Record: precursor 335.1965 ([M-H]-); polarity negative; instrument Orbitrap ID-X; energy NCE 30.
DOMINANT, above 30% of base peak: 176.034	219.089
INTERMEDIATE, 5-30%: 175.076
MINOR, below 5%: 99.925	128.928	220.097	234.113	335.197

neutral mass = 336.2049
candidate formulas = C12H29N6O3P (-0.3 ppm), C13H29ClN6O2 (-0.8 ppm), C18H28N2O4 (-3.4 ppm), C16H27F3N2O2 (+3.9 ppm); 11 CHNOPSFCl formulas within 5 ppm
formula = C18H28N2O4
fragments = 219.089 C12H13NO3-, 176.034 C9H6NO3-, 175.076 C11H11O2-
smiles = CCCC(=O)Nc1ccc(OCC(O)CNC(C)C)c(C(C)=O)c1
name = acebutolol
